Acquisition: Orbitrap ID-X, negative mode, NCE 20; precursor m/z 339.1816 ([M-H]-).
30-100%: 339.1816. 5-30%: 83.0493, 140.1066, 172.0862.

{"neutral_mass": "340.1899", "precursor_ion": "C19H23N4O2-", "fragments": "140.1066 C6H12N4-", "formula": "C19H24N4O2", "rdbe": "10", "groups": "urea; benzene ring; morpholine; pyrazole", "smiles": "Cn1cc(NC(=O)N2CCOC3(CCCC3)C2)c(-c2ccccc2)n1"}
